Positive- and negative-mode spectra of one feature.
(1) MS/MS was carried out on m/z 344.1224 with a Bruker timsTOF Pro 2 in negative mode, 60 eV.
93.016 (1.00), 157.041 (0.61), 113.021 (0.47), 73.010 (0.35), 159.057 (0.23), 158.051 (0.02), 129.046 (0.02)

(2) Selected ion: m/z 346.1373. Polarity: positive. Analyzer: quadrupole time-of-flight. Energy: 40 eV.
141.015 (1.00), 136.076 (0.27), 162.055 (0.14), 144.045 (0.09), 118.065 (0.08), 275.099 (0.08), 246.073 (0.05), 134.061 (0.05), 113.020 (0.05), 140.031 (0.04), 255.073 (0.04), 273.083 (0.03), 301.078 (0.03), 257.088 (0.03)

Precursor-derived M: 345.1297 from 344.1224 as [M-H]-, 345.1300 from 346.1373 as [M+H]+.
{"formula": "C18H17F2N3O2", "fragments": "from the [M-H]- precursor, 157.041 C9H5N2O-, 113.021 C6H3F2-", "smiles": "CCNC(=O)N1CCc2ccc(NC(=O)c3cccc(F)c3F)cc21"}
